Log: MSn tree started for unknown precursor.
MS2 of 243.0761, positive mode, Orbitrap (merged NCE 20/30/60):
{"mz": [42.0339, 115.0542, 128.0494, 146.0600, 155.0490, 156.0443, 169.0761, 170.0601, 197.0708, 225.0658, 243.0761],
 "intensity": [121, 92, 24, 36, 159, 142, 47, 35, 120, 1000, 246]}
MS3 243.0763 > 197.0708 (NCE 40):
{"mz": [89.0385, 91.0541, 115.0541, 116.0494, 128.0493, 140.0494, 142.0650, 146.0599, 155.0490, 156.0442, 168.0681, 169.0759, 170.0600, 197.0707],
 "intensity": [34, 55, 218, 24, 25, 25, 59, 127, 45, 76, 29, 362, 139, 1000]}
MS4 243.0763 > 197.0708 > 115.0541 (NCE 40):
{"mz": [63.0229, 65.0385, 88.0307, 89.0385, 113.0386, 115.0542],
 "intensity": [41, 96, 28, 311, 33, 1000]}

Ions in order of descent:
C13H11N2O3+ -(CH2O2)-> C12H9N2O+
adduct: [M+H]+
formula: C13H10N2O3
smiles: Cn1cc(C(=O)O)c(-c2coc3ccccc23)n1
